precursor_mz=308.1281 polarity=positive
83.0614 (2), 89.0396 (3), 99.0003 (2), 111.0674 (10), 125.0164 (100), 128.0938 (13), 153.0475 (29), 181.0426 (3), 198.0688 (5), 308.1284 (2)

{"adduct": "[M+H]+", "neutral_mass": "307.1200", "candidate_formulas": "C14H18ClN5O (+2.7 ppm), C12H14FN7O2 (+5.0 ppm), C12H22FN3OS2 (+6.5 ppm), C9H18ClF4N5 (+7.0 ppm), C15H13N7O (+8.7 ppm); 37 CHNOPSFCl formulas within 10 ppm", "formula": "C14H18ClN5O", "smiles": "N(C(=O)C(C)Cc1ccccc1Cl)C(C)(C)c1nn[nH]n1", "instrument": "Bruker timsTOF Pro 2", "collision_energy": "stepped 20/40/60 eV", "ccs": "165.0"}
